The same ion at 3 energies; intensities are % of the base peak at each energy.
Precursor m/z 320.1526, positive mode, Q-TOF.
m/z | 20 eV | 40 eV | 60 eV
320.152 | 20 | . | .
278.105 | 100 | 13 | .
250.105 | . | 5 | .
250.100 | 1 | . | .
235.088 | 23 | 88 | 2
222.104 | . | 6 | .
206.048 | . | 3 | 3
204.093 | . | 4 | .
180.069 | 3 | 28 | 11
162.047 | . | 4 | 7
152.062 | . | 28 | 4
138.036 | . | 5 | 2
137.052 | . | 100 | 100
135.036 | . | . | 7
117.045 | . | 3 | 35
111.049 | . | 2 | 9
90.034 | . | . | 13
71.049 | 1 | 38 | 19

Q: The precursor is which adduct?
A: [M+H]+
Q: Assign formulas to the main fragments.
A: 278.105 C12H13FN5O2+, 180.069 C7H7FN5+, 90.034 C6H4N+, 71.049 C4H7O+
Q: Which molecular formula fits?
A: C15H18FN5O2
Q: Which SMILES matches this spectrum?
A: CC(C)n1nnnc1-c1ccc(NC(=O)C2CCCO2)cc1F
